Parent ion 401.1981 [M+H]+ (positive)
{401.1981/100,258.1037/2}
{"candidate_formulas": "C21H25FN4O3 (-0.6 ppm), C15H33ClN4O4S (-0.7 ppm), C24H24N4O2 (+2.2 ppm), C14H31ClFN6O2P (-2.6 ppm); 48 CHNOPSFCl formulas within 5 ppm", "formula": "C21H25FN4O3", "groups": "amide; methoxy; benzene ring; pyrimidine; aryl fluoride", "smiles": "COc1ccc(-c2ncnc(N3CC(N(C)C(=O)C4CCCCO4)C3)c2F)cc1", "instrument": "Orbitrap ID-X", "collision_energy": "20% (normalized)"}
